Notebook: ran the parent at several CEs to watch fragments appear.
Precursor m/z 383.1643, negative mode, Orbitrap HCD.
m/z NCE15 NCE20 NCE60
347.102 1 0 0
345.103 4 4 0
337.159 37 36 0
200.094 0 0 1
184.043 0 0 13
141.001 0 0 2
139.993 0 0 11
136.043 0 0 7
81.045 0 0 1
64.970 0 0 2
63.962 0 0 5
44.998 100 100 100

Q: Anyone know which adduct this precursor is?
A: [M+HCOO]-
Q: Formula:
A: C17H26N2O3S
Q: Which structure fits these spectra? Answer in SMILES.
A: CCN(CC)S(=O)(=O)c1ccc(C(=O)NC2CCCCC2)cc1
